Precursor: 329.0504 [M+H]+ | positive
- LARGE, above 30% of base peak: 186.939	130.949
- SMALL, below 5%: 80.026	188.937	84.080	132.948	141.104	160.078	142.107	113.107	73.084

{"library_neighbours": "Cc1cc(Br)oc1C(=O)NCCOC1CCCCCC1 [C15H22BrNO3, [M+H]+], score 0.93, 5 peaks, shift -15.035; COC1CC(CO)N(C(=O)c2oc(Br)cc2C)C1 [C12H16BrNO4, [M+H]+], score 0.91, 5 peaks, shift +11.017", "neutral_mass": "328.0423", "formula": "C13H17BrN2O3", "precursor_ion": "C13H18BrN2O3+", "fragments": "186.939 C6H4BrO2+; 130.949 C4H4Br+; 80.026 C5H4O+", "groups": "amide, lactam, furan, aryl bromide", "smiles": "CCN1CCCN(C(=O)c2cc(C)c(Br)o2)CC1=O", "name": "4-(5-bromo-4-methylfuran-2-carbonyl)-1-ethyl-1,4-diazepan-2-one", "instrument": "Bruker timsTOF Pro 2", "collision_energy": "60 eV", "ccs": "165.5"}
